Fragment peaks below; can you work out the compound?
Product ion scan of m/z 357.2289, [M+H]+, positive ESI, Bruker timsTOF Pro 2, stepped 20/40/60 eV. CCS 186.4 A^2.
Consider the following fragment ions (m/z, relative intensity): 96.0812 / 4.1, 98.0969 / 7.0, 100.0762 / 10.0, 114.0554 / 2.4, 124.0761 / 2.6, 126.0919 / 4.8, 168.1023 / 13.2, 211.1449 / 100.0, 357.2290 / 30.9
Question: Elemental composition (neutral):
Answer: C20H28N4O2
Question: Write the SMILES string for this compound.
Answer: Cn1c(CCN2CCCC(C(=O)N3CCOCC3)C2)nc2ccccc21
